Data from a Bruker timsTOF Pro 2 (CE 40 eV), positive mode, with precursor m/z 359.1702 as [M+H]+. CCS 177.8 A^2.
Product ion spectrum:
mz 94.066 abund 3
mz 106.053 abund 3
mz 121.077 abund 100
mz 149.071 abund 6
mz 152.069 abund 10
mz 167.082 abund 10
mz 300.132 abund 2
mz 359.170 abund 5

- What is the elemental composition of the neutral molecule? C16H21F3N4O2
- SMILES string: CC(=O)NC1CCC(C(F)(F)F)N(C(=O)c2cc(N(C)C)ccn2)C1
- Name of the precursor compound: N-{1-[4-(dimethylamino)pyridine-2-carbonyl]-6-(trifluoromethyl)piperidin-3-yl}acetamide
